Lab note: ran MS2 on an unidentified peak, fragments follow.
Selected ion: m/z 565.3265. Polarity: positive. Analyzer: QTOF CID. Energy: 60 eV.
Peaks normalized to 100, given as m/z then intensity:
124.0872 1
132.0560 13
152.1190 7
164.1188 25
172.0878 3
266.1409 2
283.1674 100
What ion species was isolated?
[2M+H]+
Neutral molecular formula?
C15H18N6
What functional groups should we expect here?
aniline nitrogen; nitrile; pyridine
Deduced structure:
CCc1nnc2n1CC(CNc1ncccc1C#N)CC2
Annotated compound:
2-[({3-ethyl-5H,6H,7H,8H-[1,2,4]triazolo[4,3-a]pyridin-6-yl}methyl)amino]pyridine-3-carbonitrile
